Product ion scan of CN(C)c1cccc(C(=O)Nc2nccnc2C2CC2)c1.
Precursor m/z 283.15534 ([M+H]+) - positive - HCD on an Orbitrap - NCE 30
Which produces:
above 30% of base peak: 148.07587. 5-30%: 120.08100, 138.09161, 265.14540.
